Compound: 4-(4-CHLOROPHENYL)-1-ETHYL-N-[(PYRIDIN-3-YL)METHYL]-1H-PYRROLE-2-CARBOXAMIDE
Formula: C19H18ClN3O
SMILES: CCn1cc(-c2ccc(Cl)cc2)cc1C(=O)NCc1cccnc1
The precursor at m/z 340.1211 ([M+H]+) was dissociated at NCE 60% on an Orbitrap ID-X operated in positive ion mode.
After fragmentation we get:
tall: 135.0550 [C7H7N2O+] 232.0524 [C13H11ClNO+]
medium: 92.0493 [C6H6N+] 93.0571 [C6H7N+] 106.0649 [C7H8N+] 143.0727 168.0807 [C12H10N+] 169.0885 [C12H11N+] 171.1041 [C12H13N+] 176.0260 [C10H7ClN+] 177.0338 [C13H5O+] 178.0417 [C10H9ClN+] 204.0211 [C11H7ClNO+] 204.0573 [C12H11ClN+] 205.0653 206.0731 [C12H13ClN+]
short: 142.0775 156.0805 [C11H10N+] 190.0417 [C11H9ClN+] 197.0835
